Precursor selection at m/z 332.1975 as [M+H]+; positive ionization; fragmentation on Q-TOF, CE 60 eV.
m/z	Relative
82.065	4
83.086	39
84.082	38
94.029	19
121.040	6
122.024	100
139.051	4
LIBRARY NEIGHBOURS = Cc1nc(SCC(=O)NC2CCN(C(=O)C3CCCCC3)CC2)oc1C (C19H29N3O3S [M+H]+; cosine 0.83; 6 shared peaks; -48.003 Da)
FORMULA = C18H25N3O3
FRAGMENTS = 122.024 C6H4NO2+, 84.082 C5H10N+, 83.086 C6H11+
RDBE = 8
SMILES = O=C(NC1CCN(C(=O)C2CCCCC2)CC1)c1cccnc1O
